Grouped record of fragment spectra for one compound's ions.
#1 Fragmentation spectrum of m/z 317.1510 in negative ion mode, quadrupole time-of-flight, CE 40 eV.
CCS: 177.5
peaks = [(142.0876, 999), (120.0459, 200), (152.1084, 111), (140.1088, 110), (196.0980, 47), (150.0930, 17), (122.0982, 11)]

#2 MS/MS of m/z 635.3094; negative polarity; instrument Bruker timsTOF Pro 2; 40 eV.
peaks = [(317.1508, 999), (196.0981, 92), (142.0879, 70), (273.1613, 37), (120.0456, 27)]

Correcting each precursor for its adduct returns 318.1583 from 317.1510 as [M-H]-; 318.1583 from 635.3094 as [2M-H]-.
Formula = C17H22N2O4
Fragments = from the [M-H]- precursor, 196.0980 C10H14NO3-, 152.1084 C9H14NO-, 142.0876 C7H12NO2-, 140.1088 C8H14NO-, 120.0459 C7H6NO-
Smiles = O=C(CCNC(=O)c1ccccc1)NC1(C(=O)O)CCCCC1
Name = 1-[3-(phenylformamido)propanamido]cyclohexane-1-carboxylic acid
